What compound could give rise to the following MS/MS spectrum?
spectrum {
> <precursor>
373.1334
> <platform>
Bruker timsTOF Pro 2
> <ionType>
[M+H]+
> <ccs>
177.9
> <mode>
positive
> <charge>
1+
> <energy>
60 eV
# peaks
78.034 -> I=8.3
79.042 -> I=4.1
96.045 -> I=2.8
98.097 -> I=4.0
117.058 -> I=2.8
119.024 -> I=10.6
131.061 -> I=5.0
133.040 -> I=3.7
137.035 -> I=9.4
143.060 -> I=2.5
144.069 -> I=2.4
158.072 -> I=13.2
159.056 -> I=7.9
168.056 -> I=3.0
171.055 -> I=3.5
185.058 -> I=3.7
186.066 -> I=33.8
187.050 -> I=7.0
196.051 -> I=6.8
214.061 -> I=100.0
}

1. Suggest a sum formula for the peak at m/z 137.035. C6H5N2O2+
2. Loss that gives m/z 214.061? C7H13NOS
3. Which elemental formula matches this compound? C18H20N4O3S
4. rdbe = 11
5. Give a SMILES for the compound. O=C(Nc1ccc(Oc2cccnc2)nc1)N1CCC2CCC(C1)S2=O
